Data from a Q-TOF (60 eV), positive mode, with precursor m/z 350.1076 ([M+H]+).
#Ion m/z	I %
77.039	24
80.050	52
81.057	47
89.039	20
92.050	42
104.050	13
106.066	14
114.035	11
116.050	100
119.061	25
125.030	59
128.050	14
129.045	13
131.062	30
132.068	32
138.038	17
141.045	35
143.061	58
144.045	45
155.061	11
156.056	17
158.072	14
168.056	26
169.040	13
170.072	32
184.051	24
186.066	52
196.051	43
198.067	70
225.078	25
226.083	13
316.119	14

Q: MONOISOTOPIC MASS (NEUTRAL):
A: 349.0997
Q: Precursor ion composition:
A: C18H16N5OS+
Q: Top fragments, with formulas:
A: 225.078 C12H9N4O+, 196.051 C11H6N3O+, 125.030 C6H7NS+, 92.050 C6H6N+, 80.050 C5H6N+
Q: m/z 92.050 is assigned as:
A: C6H6N+
Q: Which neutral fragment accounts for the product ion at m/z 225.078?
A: C6H7NS
Q: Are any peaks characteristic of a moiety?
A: 77.039 = phenyl
Q: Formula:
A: C18H15N5OS
Q: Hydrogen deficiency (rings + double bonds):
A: 14
Q: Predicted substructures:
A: thioether; benzene ring; pyridine; pyrazole; pyrimidine
Q: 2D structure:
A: Cc1ccc(SCc2nc3c(cnn3-c3ccccc3)c(=O)[nH]2)nc1
